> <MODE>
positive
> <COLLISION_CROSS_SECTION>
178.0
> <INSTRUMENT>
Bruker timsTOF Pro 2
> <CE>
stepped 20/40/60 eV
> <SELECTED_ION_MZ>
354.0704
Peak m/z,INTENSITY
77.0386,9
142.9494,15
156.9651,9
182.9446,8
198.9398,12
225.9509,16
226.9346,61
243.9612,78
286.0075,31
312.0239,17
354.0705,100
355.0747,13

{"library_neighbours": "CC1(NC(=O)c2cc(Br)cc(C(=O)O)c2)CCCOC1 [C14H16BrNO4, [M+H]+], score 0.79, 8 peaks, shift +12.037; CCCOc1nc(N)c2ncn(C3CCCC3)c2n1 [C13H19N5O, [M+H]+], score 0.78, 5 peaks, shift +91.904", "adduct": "[M+H]+", "formula": "C16H20BrNO3", "precursor_ion": "C16H21BrNO3+", "name": "3-bromo-5-[(cyclobutylmethyl)(propan-2-yl)carbamoyl]benzoic acid", "smiles": "CC(C)N(CC1CCC1)C(=O)c1cc(Br)cc(C(=O)O)c1"}
